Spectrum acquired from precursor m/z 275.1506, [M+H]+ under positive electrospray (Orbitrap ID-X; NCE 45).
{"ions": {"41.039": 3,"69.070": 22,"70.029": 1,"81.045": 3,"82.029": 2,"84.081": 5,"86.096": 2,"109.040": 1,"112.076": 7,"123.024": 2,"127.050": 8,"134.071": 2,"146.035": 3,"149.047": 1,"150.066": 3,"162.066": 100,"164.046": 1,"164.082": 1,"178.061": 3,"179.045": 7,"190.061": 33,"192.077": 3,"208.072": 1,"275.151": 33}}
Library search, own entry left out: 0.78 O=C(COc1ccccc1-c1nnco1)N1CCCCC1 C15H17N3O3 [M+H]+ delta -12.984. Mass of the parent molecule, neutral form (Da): 274.1430. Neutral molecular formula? C14H18N4O2. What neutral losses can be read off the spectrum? C5H11N (piperidine) to 190.061. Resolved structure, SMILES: COc1ccc2nc(C)c(C(=O)N3CCCCC3)n2n1.
